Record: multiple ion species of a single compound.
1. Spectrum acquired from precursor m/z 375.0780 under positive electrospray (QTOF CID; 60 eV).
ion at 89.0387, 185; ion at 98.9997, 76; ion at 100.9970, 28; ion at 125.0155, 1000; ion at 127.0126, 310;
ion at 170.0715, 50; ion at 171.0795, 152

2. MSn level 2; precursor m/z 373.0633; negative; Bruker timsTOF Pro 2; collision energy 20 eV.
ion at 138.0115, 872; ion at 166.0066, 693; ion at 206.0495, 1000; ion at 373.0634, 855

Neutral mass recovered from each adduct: 374.0707 from 375.0780 as [M+H]+, 374.0706 from 373.0633 as [M-H]-.
Q: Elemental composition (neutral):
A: C18H16Cl2N4O
Q: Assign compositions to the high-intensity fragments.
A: from the [M-H]- precursor, 206.0495 C10H9ClN3-; 166.0066 C8H5ClNO-; 138.0115 C7H5ClN-
Q: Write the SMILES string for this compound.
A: Cc1cc(C)n(-c2ccc(Cl)c(C(=O)NCc3ccc(Cl)cc3)n2)n1
